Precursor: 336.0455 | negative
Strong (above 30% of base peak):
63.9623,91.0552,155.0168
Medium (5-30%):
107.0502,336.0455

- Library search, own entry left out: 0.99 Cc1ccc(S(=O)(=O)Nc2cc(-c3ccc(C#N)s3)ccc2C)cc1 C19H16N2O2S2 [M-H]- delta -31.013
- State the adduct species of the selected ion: [M-H]-
- Chemical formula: C16H16ClNO3S
- SMILES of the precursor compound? Cc1ccc(S(=O)(=O)CCC(=O)Nc2ccc(Cl)cc2)cc1
- Instrument: Orbitrap ID-X, MSn scans merged into one pseudo-MS2
- Collision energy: stepped or merged NCE 20/30/40/60
